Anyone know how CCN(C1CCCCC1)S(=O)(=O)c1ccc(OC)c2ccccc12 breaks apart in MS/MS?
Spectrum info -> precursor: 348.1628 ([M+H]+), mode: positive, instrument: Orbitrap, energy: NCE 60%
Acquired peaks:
```
55.054 | 5
83.085 | 2
128.062 | 6
129.070 | 2
142.041 | 11
145.065 | 21
155.060 | 9
157.065 | 18
173.060 | 90
175.076 | 100
```
